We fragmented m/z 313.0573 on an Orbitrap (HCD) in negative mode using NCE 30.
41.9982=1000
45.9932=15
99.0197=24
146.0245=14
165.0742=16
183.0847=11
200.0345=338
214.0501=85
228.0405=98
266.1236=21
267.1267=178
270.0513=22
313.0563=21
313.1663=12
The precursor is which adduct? [M-H]-
Neutral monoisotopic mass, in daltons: 314.0651
Provide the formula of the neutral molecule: C14H10N4O5
Give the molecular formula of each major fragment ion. 228.0405 C11H6N3O3-; 200.0345 C11H6NO3-; 41.9982 CNO-
Key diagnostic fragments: 41.9982 = cyanate
Q: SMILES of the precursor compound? C1C(=O)NC(=O)N1N=Cc1ccc(-c2ccc([N+](=O)[O-])cc2)o1
Assigned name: dantrolene
